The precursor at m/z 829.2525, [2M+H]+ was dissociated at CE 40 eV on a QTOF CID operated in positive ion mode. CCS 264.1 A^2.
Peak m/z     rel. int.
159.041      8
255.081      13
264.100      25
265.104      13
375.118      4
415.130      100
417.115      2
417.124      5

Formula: C19H21F3N2O3S
Smiles: Cc1ccc(NCc2ccccc2C(F)(F)F)cc1S(=O)(=O)N1CCOCC1
Name: 4-methyl-3-(morpholine-4-sulfonyl)-N-{[2-(trifluoromethyl)phenyl]methyl}aniline
